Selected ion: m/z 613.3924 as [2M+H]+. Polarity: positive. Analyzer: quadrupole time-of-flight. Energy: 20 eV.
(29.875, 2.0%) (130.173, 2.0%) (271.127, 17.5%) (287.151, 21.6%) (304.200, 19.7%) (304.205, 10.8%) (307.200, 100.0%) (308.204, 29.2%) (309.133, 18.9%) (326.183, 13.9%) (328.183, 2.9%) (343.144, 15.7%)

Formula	C15H25F3N2O
Fragments	307.200 C15H26F3N2O+
Rdbe	3
